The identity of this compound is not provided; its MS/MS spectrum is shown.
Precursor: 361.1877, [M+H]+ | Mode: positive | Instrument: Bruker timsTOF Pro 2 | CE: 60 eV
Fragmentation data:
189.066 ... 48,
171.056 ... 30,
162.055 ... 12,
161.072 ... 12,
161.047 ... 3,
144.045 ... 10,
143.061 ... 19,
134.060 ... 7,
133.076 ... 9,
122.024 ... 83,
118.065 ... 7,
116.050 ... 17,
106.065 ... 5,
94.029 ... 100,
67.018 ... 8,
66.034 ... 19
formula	C18H24N4O4
groups	amide; methoxy; pyridine; pyrrolidine
smiles	CCC(C)Oc1cc(C(=O)N2CC(OC)CC2c2nnc(C)o2)ccn1
